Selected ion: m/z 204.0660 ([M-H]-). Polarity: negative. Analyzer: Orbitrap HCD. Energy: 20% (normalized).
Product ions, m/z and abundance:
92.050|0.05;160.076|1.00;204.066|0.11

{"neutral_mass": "205.0739", "formula": "C11H11NO3", "rdbe": "7", "smiles": "c1cccc(NC(=O)C2(C(=O)O)CC2)c1"}
